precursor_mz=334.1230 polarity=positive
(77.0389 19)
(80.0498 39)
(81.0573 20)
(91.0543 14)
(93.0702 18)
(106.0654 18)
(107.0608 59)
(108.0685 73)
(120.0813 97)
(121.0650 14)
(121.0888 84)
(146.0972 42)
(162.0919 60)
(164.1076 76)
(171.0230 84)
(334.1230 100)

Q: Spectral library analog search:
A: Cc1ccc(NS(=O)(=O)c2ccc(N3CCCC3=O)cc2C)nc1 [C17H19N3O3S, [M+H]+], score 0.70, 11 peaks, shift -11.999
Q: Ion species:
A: [M+H]+
Q: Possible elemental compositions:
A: C16H19N3O3S (+3.0 ppm), C11H19F4N3O2S (+6.9 ppm), C11H23ClF2N3O2P (-8.2 ppm); 68 CHNOPSFCl formulas within 10 ppm
Q: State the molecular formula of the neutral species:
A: C16H19N3O3S
Q: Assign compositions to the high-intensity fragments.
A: 164.1076 C10H14NO+, 121.0888 C8H11N+, 120.0813 C8H10N+
Q: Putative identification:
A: N-{3,5-dimethyl-4-[(5-methylpyridin-2-yl)sulfamoyl]phenyl}acetamide
Q: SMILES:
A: CC(=O)Nc1cc(C)c(S(=O)(=O)Nc2ccc(C)cn2)c(C)c1
Q: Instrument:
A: Bruker timsTOF Pro 2
Q: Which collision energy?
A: stepped 20/40/60 eV
Q: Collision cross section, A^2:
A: 181.7
